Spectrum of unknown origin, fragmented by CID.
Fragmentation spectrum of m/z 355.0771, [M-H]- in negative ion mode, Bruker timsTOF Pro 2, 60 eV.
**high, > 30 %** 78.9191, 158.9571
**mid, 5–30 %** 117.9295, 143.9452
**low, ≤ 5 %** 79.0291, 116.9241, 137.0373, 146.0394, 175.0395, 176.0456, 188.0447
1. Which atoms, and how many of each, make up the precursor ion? C14H20BrN4O2-
2. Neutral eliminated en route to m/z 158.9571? C10H16N2O2
3. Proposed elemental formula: C14H21BrN4O2
4. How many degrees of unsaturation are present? 6
5. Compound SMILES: Cc1n[nH]c(C(=O)N2CCN(CC(C)C)C(=O)C2C)c1Br
